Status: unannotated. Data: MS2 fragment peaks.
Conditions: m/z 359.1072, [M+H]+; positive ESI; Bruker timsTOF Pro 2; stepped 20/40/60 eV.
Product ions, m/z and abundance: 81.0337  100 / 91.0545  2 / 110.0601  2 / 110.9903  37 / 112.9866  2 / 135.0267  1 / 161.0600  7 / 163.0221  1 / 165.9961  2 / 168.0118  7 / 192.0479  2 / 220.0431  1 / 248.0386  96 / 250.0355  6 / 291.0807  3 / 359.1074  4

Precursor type [M+H]+; M(neutral) = 359.1072 - 1.0073 = 358.0999 Da.
Candidate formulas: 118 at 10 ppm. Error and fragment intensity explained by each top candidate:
C15H19FN2O5S +0.1 ppm, 97%
C11H18N8O2S2 +1.4 ppm, 97%
C9H20FN6O4PS +3.0 ppm, 97%
C9H23N6O3PS2 -3.2 ppm, 95%
C18H18N2O4S +3.3 ppm, 97%
Candidates C18H18N2O4S and C11H18N8O2S2 explain the spectrum equally; C18H18N2O4S is correct (+3.3 ppm, RDBE 11).
Fragment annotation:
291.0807 C14H15N2O3S+, loss of C4H4O
248.0386 C12H10NO3S+, loss of C6H9NO
168.0118 C7H6NO2S+, loss of C11H13NO2
110.9903 C5H3OS+, loss of C13H16N2O3
81.0337 C5H5O+, loss of C13H14N2O3S
Hit: N2,N5-bis[(furan-2-yl)methyl]-N2,N5-dimethylthiophene-2,5-dicarboxamide, C18H18N2O4S, C(=O)(c1ccc(C(=O)N(C)Cc2ccco2)s1)N(C)Cc1ccco1
